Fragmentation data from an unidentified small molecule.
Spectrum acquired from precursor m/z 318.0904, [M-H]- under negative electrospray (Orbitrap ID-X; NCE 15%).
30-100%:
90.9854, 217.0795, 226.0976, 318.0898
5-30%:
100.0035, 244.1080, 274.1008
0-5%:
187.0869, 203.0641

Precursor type [M-H]-; M(neutral) = 318.0904 + 1.0073 = 319.0977 Da.
Accurate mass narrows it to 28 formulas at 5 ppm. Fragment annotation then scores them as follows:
C10H17F4N3O2S -0.3 ppm, 72%
C9H18N7O2PS -1.1 ppm, 88%
C15H17N3O3S -4.3 ppm, 100%
The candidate C15H17N3O3S wins on explained fragment intensity; error -4.3 ppm, RDBE 9.
Main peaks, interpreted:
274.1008 C14H16N3OS-, loss of carbon dioxide (CO2)
217.0795 C12H13N2S-, loss of C3H3NO3
100.0035 C3H2NO3-, loss of C12H14N2S
Product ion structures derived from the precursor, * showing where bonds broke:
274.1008 *CNC(=O)CSc1nc2c(cc1C#N)CCCCC2
217.0795 *CSc1nc2c(cc1C#N)CCCCC2
100.0035 *C(=O)NCC(=O)O
The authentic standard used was ({[(3-cyano-6,7,8,9-tetrahydro-5H-cyclohepta[b]pyridin-2-yl)sulfanyl]acetyl}amino)acetic acid, C15H17N3O3S, SMILES N#Cc1cc2c(nc1SCC(=O)NCC(=O)O)CCCCC2.
